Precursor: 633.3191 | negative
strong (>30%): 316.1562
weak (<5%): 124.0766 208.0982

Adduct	[2M-H]-
Formula	C18H23NO4
Fragments	316.1562 C18H22NO4-; 124.0766 C7H10NO-
Name	3-[(cyclohex-3-en-1-yl)formamido]-2-[(2-methoxyphenyl)methyl]propanoic acid
Smiles	COc1ccccc1CC(CNC(=O)C1CC=CCC1)C(=O)O
Instrument	Bruker timsTOF Pro 2
Collision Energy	40 eV
Ccs	249.7
